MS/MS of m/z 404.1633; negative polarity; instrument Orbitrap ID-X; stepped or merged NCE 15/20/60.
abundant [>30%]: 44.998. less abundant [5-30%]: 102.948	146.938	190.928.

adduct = [M+HCOO]-
formula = C19H22FN3O3
fragments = 44.998 CHO2-
class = Quinoline carboxylic acids
groups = carboxylic acid; tertiary amine; aniline nitrogen; benzene ring; pyridine; piperazine; aryl fluoride
smiles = CCN1CCN(c2cc3c(cc2F)c(=O)c(C(=O)O)cn3C2CC2)CC1
name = Enrofloxacin
